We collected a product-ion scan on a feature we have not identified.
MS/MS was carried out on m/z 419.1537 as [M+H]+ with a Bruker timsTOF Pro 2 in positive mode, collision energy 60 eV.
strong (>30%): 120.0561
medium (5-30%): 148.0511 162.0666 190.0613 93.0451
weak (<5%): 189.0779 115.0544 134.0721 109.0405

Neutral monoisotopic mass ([M+H]+): 419.1537 - 1.0073 = 418.1464 Da
formula_candidates=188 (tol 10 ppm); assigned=C20H20F2N4O4; error=+2.8 ppm; rdbe=12
Product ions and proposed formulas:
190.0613 C9H8N3O2+, loss of C11H13F2NO2
162.0666 C8H8N3O+, loss of C12H13F2NO3
148.0511 C7H6N3O+, loss of C13H15F2NO3
120.0561 C6H6N3+, loss of C14H15F2NO4
93.0451 C5H5N2+, loss of C15H16F2N2O4
Solution: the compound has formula C20H20F2N4O4 and SMILES Cc1oc(-c2cnn(C)c2)nc1C(=O)N1CCOC(c2cccc(OC(F)F)c2)C1.
FYI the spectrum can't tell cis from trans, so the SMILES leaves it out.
